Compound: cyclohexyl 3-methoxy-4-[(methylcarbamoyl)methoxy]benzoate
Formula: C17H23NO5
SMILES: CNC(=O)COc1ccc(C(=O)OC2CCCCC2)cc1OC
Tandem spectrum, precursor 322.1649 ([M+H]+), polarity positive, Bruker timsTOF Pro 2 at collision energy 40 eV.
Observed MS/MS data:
77.0388: 7; 83.0855: 11; 93.0336: 15; 94.0415: 9; 109.0648: 12; 121.0287: 9; 122.0360: 10; 123.0440: 8; 125.0599: 24; 135.0444: 10; 137.0603: 14; 149.0238: 13; 151.0395: 50; 153.0185: 23; 153.0549: 34; 163.0399: 13; 165.0186: 12; 166.0266: 100; 168.0421: 65; 181.0502: 53
